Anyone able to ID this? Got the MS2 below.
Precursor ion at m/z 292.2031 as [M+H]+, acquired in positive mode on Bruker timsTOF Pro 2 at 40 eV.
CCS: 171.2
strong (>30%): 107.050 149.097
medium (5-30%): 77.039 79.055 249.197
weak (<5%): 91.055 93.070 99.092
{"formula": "C16H25N3O2", "smiles": "C1CCN(C(N)=O)CCN1Cc1cccc(OCCC)c1"}
